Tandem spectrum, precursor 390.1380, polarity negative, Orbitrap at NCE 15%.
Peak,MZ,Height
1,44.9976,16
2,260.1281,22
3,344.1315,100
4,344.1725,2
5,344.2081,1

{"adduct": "[M+HCOO]-", "formula": "C19H23NO3S", "fragments": "344.1315 C19H22NO3S-; 260.1281 C15H18NO3-", "groups": "amide, alcohol, benzene ring, thiophene", "smiles": "CC(O)(CNC(=O)C1(c2ccccc2)CCOCC1)c1cccs1"}
